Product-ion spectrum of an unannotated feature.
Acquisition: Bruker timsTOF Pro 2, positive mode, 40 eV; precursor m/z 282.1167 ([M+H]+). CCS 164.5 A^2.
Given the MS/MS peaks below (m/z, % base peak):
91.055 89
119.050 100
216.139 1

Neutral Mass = 281.1086
Precursor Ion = C14H20NO3S+
Formula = C14H19NO3S
Rdbe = 6
Smiles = Cc1cccc(C(=O)N2CCS(=O)(=O)C(C)(C)C2)c1
Name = 2,2-dimethyl-4-(3-methylbenzoyl)-1lambda6-thiomorpholine-1,1-dione
